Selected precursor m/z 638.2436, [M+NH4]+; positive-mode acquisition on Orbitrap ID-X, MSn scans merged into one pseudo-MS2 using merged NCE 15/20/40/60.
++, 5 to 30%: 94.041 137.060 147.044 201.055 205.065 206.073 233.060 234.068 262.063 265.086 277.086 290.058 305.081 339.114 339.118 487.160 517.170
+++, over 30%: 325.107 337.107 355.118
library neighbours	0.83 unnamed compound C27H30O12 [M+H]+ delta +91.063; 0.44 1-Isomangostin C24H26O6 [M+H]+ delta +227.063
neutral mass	620.2105
candidate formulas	C30H36O14 (-1.2 ppm), C20H38Cl2F4N6O7 (-2.8 ppm), C34H34ClF5O3 (-3.0 ppm), C33H35ClFN4O3P (-3.5 ppm), C25H37ClF4N2O9 (-4.2 ppm); 453 CHNOPSFCl formulas within 5 ppm
formula	C30H36O14
diagnostic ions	147.044 = coumaroyl acylium
class	2-arylbenzofuran flavonoids
smiles	COc1cc(C2Oc3c(OC)cc(C=CC(=O)OCC4OC(OC(C)(C)C(=O)O)C(O)C(O)C4O)cc3C2CO)ccc1O
